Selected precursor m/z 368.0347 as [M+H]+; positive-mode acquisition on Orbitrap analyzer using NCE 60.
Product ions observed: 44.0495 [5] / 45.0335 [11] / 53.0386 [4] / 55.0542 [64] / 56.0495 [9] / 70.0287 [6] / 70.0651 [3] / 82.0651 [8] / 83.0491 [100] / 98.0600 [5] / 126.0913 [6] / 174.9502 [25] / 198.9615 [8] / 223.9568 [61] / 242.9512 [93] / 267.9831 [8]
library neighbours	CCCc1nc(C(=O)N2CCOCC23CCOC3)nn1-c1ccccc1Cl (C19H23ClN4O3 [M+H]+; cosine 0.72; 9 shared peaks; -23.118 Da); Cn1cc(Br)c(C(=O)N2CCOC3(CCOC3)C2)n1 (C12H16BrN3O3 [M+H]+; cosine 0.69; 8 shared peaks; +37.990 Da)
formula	C13H14BrN5O3
smiles	O=C(c1nc2ncc(Br)cn2n1)N1CCOCC12CCOC2
